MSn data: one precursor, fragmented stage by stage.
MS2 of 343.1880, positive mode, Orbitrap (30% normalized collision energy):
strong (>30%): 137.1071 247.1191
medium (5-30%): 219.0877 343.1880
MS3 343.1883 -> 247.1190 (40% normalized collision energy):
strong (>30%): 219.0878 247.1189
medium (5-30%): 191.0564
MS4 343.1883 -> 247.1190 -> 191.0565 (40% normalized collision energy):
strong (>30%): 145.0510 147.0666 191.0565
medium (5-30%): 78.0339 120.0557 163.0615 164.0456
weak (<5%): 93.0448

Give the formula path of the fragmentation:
C17H23N6O2+ -(C5H8N2)-> C12H15N4O2+ -(C4H8)-> C8H7N4O2+
What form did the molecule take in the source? [M+H]+. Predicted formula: C17H22N6O2. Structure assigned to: 2-{[3-(3,5-dimethyl-1H-pyrazol-1-yl)propyl]amino}-3-ethyl-3H-imidazo[4,5-b]pyridine-6-carboxylic acid. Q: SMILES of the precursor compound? CCn1c(NCCCn2nc(C)cc2C)nc2cc(C(=O)O)cnc21.
